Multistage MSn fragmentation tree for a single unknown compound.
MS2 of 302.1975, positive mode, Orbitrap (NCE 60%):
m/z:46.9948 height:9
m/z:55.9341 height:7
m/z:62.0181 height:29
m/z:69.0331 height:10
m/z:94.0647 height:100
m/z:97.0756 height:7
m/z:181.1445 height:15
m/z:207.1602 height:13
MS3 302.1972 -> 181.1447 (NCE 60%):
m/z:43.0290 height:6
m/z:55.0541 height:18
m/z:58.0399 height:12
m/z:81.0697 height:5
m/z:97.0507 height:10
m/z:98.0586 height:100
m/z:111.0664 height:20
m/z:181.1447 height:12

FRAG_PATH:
C16H24N5O+ -(C7H7NO)-> C9H17N4+
The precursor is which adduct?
[M+H]+
Anyone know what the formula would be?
C16H23N5O
Tentative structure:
c1ccn(C(C)C(=O)Nc2n[nH]c(CCC3CCCC3)n2)c1
